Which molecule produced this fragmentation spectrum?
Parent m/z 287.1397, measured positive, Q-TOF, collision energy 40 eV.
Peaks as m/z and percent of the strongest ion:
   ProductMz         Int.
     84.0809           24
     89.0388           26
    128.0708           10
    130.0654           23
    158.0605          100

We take [M+H]+, so the intact neutral weighs 287.1397 - 1.0073 = 286.1324 Da.
30 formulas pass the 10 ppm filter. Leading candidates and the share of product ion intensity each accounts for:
C9H18N8OS 0.0 ppm, 100%
C16H18N2O3 +2.4 ppm, 100%
C14H15FN6 -6.3 ppm, 95%
C9H15FN8O2 +7.8 ppm, 100%
Candidate C16H18N2O3 preferred (+2.4 ppm, RDBE 9); candidates such as C9H18N8OS achieve the same coverage only with more heteroatom kinds.
Observed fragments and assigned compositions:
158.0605 C10H8NO+, loss of C6H11NO2
130.0654 C9H8N+, loss of C7H11NO3
128.0708 C6H10NO2+, loss of C10H9NO
84.0809 C5H10N+, loss of C11H9NO3; tetrahydropyridinium (piperidine type)
Assigned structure Cn1c(C(=O)N2CCCC(C(=O)O)C2)cc2ccccc21; molecular formula C16H18N2O3.
